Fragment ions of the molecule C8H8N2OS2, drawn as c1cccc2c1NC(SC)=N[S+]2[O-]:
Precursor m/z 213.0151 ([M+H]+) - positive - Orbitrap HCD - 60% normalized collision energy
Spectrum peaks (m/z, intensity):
#Mass;Height [%];Ion
65.0383;22;
74.0056;100;C2H4NS+
79.0414;26;
85.0103;23;
91.0414;31;C6H5N+
92.0492;27;C6H6N+
96.0441;27;
97.0520;25;
110.0057;23;C5H4NS+
112.0213;22;C5H6NS+
134.0472;59;
140.0162;24;C6H6NOS+
